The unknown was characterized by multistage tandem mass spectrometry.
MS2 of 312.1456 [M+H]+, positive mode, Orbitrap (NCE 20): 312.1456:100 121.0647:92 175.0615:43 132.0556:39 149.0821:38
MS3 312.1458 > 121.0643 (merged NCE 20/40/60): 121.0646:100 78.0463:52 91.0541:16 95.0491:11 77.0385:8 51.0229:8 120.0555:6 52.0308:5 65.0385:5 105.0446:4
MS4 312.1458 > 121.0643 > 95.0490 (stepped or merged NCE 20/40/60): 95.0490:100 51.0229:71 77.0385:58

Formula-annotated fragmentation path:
C16H18N5O2+ -(C8H9N5O)-> C8H9O+ -(C2H2)-> C6H7O+
Q: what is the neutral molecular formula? C16H17N5O2. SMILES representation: COc1ccc(CNC(=O)NCc2nnc3ccccn23)cc1.
